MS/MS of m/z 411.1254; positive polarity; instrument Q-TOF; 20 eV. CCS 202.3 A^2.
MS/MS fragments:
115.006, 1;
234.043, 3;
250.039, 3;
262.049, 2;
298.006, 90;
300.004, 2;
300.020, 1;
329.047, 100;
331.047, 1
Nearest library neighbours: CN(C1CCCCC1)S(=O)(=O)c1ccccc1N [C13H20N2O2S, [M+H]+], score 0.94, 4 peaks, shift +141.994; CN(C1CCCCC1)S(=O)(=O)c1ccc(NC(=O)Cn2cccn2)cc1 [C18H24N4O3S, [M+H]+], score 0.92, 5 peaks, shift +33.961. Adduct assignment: [M+H]+. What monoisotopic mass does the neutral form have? 410.1179. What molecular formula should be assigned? C18H23ClN4O3S. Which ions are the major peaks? 329.047 C12H14ClN4O3S+, 298.006 C11H9ClN3O3S+. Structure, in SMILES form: C1CCC(N(C)S(=O)(=O)c2ccc(NC(=O)Cn3cc(Cl)cn3)cc2)CC1.
